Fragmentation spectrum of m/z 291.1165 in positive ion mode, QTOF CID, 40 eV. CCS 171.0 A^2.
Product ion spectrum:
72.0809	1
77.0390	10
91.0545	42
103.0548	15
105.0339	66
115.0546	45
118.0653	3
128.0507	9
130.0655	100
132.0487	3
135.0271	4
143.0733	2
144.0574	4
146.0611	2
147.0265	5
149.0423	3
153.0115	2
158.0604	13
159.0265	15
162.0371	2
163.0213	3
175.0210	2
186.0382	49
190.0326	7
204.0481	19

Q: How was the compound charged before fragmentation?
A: [M+H]+
Q: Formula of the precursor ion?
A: C15H19N2O2S+
Q: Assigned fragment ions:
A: 204.0481 C11H10NOS+, 186.0382 C11H8NS+, 158.0604 C10H8NO+, 130.0655 C9H8N+, 77.0390 C6H5+
Q: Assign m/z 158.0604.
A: C10H8NO+
Q: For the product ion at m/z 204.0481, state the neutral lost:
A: C4H9NO
Q: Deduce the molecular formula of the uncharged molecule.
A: C15H18N2O2S
Q: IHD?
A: 8
Q: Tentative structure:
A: CCCNC(=O)CSCc1cc(-c2ccccc2)on1
Q: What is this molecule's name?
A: 2-{[(5-phenyl-1,2-oxazol-3-yl)methyl]sulfanyl}-N-propylacetamide
